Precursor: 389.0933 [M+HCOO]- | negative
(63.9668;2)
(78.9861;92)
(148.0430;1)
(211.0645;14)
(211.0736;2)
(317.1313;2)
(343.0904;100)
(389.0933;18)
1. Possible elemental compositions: C13H23ClFO5P (-1.4 ppm), C15H21ClN2O3S (-3.0 ppm), C15H18ClF5O (-4.5 ppm), C9H16F3N6O3P (-6.6 ppm), C20H18ClFO2 (-8.2 ppm); 94 CHNOPSFCl formulas within 10 ppm
2. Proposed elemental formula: C15H21ClN2O3S
3. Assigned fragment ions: 343.0904 C15H20ClN2O3S-; 78.9861 CH3O2S-
4. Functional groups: sulfone; urea; benzene ring; pyrrolidine; aryl chloride
5. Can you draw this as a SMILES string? CS(=O)(=O)C1CCN(C(=O)NCCCc2ccc(Cl)cc2)C1
6. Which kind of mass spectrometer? Bruker timsTOF Pro 2
7. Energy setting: 20 eV
8. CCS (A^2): 191.8
